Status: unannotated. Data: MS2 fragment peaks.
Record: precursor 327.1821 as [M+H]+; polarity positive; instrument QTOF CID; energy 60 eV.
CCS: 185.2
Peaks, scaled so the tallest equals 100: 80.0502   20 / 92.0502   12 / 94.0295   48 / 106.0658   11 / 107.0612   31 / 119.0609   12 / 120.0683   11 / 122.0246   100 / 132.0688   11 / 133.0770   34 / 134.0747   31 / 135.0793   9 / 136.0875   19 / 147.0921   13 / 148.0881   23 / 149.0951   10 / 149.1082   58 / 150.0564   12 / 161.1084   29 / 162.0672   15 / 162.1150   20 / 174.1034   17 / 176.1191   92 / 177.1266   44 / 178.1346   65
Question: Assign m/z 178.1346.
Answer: C10H16N3+
Question: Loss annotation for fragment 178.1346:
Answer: C8H7NO2
Question: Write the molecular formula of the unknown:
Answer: C18H22N4O2
Question: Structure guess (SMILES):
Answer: CCOc1ncccc1C(=O)NCc1ccnc(N2CCCC2)c1
